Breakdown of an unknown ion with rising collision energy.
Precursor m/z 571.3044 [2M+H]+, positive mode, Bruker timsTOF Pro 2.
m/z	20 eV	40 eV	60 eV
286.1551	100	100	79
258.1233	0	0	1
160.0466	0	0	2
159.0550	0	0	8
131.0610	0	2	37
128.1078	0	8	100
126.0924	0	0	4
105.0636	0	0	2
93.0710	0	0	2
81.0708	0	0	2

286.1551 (C16H20N3O2+) dominates at low energy and 128.1078 (C7H14NO+) at high energy.
1. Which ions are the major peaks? 286.1551 C16H20N3O2+, 131.0610 C8H7N2+, 128.1078 C7H14NO+
2. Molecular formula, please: C16H19N3O2
3. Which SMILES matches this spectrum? O=C(Cc1ccc2cn[nH]c2c1)N1CCC2(CCOC2)C1
